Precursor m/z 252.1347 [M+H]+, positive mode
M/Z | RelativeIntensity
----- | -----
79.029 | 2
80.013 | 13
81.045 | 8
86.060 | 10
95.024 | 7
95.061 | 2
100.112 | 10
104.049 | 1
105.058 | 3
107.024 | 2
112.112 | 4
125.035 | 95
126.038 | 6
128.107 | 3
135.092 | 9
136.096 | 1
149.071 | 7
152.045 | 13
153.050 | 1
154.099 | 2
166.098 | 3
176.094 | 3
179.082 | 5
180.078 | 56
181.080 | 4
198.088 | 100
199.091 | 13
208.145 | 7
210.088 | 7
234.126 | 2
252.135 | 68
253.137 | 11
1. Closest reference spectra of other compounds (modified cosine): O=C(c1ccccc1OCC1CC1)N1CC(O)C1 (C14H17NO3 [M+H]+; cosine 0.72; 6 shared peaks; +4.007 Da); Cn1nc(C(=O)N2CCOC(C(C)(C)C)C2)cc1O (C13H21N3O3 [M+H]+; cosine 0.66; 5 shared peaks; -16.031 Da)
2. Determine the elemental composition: C12H17N3O3
3. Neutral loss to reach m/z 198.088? C4H6
4. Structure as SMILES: CCN(CC1CC1)C(=O)Cn1cc(C(=O)O)cn1
5. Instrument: Bruker timsTOF Pro 2
6. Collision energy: stepped 20/40/60 eV
7. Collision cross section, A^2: 159.2
